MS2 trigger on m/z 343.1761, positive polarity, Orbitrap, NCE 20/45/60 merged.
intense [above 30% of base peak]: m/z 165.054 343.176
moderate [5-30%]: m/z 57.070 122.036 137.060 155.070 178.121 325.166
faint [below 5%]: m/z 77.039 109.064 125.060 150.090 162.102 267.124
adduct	[M+H]+
candidate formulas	C18H22N4O3 (-1.1 ppm), C17H30Cl2F2 (-1.3 ppm), C13H22F4N4O2 (+2.7 ppm), C13H31ClN4S2 (+2.8 ppm), C15H28F2O4S (+3.5 ppm); 25 CHNOPSFCl formulas within 5 ppm
formula	C18H22N4O3
smiles	COc1cc(OC)cc(C(=O)NCc2ccnc(N3CCCC3)n2)c1
